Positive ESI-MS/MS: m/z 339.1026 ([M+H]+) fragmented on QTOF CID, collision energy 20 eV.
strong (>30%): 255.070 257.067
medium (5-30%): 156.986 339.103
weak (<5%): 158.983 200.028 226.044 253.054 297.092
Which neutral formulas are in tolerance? C15H16ClFN4O2 (+2.2 ppm), C10H22ClF2N2O4P (-6.1 ppm), C9H16F5N4O2P (+6.6 ppm); 92 CHNOPSFCl formulas within 10 ppm. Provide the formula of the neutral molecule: C15H16ClFN4O2. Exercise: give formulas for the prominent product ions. 255.070 C12H13ClFN2O+, 156.986 C7H3ClFO+. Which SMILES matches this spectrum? Cc1nc(CN2CCN(C(=O)c3c(F)cccc3Cl)CC2)no1. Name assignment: 1-(2-chloro-6-fluorobenzoyl)-4-[(5-methyl-1,2,4-oxadiazol-3-yl)methyl]piperazine.
